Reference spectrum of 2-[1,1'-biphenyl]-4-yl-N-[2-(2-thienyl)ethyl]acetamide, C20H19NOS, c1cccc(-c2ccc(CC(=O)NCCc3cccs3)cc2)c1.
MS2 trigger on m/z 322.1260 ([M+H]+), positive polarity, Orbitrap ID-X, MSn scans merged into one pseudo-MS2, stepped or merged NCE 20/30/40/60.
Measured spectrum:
mz_values = [111.0261,167.0854,212.1070,128.0525,165.0698,67.0541,152.0619,44.9793,322.1265,41.0386,166.0777,77.0384,95.0489,65.0385,115.0541,78.0462,51.0229,141.0697,70.9949]
intensity_values = [1000,752,637,496,257,242,193,159,128,61,57,55,54,42,41,37,35,26,21]
